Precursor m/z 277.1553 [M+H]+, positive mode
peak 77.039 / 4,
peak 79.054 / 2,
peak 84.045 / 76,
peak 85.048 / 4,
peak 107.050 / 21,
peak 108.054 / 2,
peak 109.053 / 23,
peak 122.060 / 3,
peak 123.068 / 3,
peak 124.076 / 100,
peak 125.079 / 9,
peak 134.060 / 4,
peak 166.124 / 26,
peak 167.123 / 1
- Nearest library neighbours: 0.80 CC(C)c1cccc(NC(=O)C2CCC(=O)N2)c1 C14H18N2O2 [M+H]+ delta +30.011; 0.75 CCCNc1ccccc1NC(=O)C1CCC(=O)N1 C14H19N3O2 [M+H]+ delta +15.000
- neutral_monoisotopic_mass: 276.1474
- Formula: C15H20N2O3
- Which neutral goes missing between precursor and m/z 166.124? C5H5NO2
- Which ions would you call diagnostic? 77.039 = phenyl
- Predicted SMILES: Cc1cc(NC(=O)C2CCC(=O)N2)ccc1OC(C)C
- Instrument: Bruker timsTOF Pro 2
- Which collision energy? 40 eV
- Collision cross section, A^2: 175.1
